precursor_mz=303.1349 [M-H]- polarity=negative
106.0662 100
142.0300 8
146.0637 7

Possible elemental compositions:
C16H20N2O4 (-0.4 ppm), C13H24ClF3O2 (+1.6 ppm), C19H22ClF (+9.1 ppm), C12H24N4OS2 (+9.9 ppm); 31 CHNOPSFCl formulas within 10 ppm
Chemical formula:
C16H20N2O4
Major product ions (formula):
142.0300 C9H4NO-, 106.0662 C7H8N-
Total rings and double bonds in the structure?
8
Any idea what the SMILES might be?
Cc1cc(NC(=O)CN2CCCCCC2=O)cc(C(=O)O)c1
MS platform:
Bruker timsTOF Pro 2
Which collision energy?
60 eV
CCS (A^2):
185.2
